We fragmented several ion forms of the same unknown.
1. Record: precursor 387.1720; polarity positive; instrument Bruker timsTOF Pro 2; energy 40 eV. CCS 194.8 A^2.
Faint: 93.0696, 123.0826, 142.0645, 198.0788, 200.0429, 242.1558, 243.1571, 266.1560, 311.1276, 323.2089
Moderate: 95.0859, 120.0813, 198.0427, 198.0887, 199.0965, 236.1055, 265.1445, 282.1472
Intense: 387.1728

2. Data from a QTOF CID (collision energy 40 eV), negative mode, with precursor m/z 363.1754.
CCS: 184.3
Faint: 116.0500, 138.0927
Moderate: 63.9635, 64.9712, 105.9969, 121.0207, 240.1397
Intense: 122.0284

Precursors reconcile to 364.1828 from 387.1720 as [M+Na]+; 364.1827 from 363.1754 as [M-H]-.
Neutral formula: C19H28N2O3S. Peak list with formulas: from the [M-H]- precursor, 240.1397 C16H18NO-, 122.0284 C3H8NO2S-, 105.9969 C2H4NO2S-, 64.9712 HO2S-, 63.9635 O2S-. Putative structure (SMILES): c1(CS(=O)(=O)NC(C)C)ccccc1CNC(=O)C1CC2CCC1C2.
